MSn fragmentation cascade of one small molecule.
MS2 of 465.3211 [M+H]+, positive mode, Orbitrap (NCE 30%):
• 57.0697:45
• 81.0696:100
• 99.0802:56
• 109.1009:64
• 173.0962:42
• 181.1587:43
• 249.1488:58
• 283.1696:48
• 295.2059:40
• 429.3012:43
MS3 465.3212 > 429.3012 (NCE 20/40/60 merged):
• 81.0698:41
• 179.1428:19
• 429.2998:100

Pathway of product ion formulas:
C27H45O6+ -(H4O2)-> C27H41O4+
From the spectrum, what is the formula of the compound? C27H44O6. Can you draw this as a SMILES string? CC(C)CCC(O)C(C)(O)C1CCC2(O)C3=CC(=O)C4CC(O)C(O)CC4(C)C3CCC12C. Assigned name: Ponasterone A.
